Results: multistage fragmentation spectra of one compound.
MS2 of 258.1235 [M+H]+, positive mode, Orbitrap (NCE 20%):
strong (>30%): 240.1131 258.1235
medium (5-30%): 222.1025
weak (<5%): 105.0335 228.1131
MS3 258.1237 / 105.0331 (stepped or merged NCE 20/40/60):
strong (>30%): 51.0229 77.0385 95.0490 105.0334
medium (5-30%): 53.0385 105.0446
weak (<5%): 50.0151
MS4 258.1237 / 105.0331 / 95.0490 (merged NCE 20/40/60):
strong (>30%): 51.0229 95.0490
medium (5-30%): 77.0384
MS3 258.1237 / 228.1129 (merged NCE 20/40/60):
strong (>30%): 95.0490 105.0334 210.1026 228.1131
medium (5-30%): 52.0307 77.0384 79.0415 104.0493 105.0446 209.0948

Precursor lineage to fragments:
C14H16N3O2+, minus C7H11N3O gives C7H5O+
C14H16N3O2+, minus CH2O gives C13H14N3O+
Question: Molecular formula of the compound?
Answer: C14H15N3O2
Question: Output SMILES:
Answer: c1(C(=O)Nc2cc(C3CCCO3)n[nH]2)ccccc1
